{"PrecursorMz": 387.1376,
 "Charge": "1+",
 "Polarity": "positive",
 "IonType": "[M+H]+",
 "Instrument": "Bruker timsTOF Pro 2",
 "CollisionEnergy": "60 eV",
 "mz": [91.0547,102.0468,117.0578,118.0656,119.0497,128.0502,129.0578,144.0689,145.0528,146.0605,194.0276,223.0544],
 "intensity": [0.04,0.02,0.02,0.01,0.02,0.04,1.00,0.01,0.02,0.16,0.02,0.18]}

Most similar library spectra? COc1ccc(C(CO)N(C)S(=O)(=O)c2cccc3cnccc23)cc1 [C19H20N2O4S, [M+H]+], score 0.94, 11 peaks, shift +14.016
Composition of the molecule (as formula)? C20H22N2O4S
What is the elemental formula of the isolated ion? C20H23N2O4S+
What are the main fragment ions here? 146.0605 C9H8NO+; 129.0578 C9H7N+; 128.0502 C9H6N+
Compound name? N-[1-(4-ethoxyphenyl)-2-hydroxyethyl]-N-methylisoquinoline-5-sulfonamide
Resolved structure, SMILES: CCOc1ccc(C(CO)N(C)S(=O)(=O)c2cccc3cnccc23)cc1
